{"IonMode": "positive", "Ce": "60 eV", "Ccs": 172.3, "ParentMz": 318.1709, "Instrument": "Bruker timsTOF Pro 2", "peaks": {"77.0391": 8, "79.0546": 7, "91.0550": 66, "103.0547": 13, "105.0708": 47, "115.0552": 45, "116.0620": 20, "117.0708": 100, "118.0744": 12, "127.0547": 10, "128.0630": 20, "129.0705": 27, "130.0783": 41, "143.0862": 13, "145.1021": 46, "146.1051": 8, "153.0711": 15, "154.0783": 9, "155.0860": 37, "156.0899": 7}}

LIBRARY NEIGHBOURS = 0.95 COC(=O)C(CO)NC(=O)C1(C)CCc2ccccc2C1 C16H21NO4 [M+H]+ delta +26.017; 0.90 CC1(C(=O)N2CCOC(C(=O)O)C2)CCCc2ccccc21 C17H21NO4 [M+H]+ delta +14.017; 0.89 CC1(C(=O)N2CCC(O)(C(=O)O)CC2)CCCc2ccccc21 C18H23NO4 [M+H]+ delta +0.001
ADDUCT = [M+H]+
FORMULA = C18H23NO4
FRAGMENTS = 145.1021 C11H13+; 117.0708 C9H9+; 115.0552 C9H7+; 105.0708 C8H9+; 91.0550 C7H7+
SMILES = CC1(C(=O)O)CN(C(=O)c2cccc3c2CCCCC3)CCO1
